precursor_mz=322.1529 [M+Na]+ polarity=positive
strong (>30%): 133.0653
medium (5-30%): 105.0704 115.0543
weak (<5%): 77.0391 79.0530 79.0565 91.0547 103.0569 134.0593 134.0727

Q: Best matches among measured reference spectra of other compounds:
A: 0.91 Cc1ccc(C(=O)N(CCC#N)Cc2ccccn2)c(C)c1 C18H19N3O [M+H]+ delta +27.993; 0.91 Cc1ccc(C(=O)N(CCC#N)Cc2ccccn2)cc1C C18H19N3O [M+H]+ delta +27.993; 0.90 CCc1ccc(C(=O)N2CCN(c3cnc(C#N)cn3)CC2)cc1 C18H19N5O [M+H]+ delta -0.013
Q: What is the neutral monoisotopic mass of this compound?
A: 299.1634
Q: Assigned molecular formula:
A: C17H21N3O2
Q: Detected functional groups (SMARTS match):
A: amide; benzene ring
Q: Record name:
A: 1-(2-ethylbenzoyl)-2-(1,2,4-oxadiazol-3-yl)azepane
Q: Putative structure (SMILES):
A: CCc1ccccc1C(=O)N1CCCCCC1c1ncon1
Q: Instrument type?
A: Bruker timsTOF Pro 2
Q: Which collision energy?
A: 40 eV
Q: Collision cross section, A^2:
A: 176.6
